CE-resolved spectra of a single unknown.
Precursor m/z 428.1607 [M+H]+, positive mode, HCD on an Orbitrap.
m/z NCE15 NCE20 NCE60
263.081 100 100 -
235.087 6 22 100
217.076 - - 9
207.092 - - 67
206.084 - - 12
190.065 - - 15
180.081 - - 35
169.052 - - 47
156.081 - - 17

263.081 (C16H11N2O2+) rules the low-energy spectrum, and 235.087 (C15H11N2O+) rules the high-energy one.
FORMULA	C25H21N3O4
SMILES	O=C(Cn1nc(-c2cccc3ccccc23)ccc1=O)NC(Cc1ccccc1)C(=O)O
